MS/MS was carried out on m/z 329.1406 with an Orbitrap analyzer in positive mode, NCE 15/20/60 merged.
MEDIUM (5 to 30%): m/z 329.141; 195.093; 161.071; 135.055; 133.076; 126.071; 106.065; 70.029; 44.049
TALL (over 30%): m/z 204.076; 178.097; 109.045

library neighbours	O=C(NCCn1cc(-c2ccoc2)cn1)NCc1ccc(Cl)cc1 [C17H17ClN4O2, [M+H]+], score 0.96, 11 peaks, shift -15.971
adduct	[M+H]+
neutral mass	328.1336
formula	C17H17FN4O2
diagnostic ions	109.045 = fluorobenzyl
smiles	O=C(NCCn1cc(-c2ccco2)cn1)NCc1ccc(F)cc1
